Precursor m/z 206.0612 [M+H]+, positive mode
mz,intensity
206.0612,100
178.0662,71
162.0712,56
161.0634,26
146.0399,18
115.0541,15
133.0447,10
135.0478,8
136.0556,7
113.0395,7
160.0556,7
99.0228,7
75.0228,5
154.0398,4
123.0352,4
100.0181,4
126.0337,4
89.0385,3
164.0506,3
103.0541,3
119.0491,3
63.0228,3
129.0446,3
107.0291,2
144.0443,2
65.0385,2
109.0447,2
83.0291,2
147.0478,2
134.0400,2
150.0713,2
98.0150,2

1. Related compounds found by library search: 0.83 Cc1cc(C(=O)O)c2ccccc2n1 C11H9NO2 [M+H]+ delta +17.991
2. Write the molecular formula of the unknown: C11H8FNO2
3. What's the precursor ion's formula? C11H9FNO2+
4. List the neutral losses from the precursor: CO (carbon monoxide) to 178.0662, CO2 (carbon dioxide) to 162.0712, CH2O2 (formic acid (or H2O + CO)) to 160.0556
5. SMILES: c12ccc(F)cc1nc(C)cc2C(=O)O
6. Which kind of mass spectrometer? Orbitrap ID-X, MSn scans merged into one pseudo-MS2
7. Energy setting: NCE 20/40/45/60 merged
